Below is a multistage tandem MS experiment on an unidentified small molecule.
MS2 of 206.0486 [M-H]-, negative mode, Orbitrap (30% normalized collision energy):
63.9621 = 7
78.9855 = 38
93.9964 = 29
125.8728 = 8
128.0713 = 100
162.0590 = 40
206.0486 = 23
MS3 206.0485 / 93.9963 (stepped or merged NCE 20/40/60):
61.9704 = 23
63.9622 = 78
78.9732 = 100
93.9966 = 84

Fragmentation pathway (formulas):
C7H12NO4S-, minus C6H8O2 gives CH4NO2S-
{"formula": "C7H13NO4S", "smiles": "C1CC(C(=O)O)CCN1S(C)(=O)=O"}
